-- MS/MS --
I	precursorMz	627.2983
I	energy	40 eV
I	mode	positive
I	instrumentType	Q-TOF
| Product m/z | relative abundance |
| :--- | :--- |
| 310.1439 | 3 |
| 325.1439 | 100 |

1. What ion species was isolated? [2M+Na]+
2. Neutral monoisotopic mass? 302.1543
3. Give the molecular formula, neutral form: C16H19FN4O
4. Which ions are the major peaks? 325.1439 C16H19FN4NaO+
